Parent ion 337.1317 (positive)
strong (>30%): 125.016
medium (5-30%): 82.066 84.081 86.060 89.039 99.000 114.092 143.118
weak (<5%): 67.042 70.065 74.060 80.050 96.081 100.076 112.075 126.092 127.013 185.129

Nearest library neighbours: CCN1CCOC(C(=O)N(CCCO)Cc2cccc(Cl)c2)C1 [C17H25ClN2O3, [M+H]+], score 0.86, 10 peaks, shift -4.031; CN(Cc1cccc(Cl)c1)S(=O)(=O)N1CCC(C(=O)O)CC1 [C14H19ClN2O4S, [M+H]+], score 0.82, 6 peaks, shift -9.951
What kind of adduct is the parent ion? [M+H]+
Possible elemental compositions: C17H21ClN2O3 (+1.1 ppm), C13H25ClF3O2P (+3.4 ppm), C13H14F2N8O (-4.3 ppm); 65 CHNOPSFCl formulas within 10 ppm
Molecular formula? C17H21ClN2O3
Structural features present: amide; benzene ring; piperidine; morpholine; aryl chloride
Deduced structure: CC(=O)N1CCOC2CCN(C(=O)Cc3ccccc3Cl)CC21
MS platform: Bruker timsTOF Pro 2
Which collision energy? 60 eV
Collision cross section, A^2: 174.5
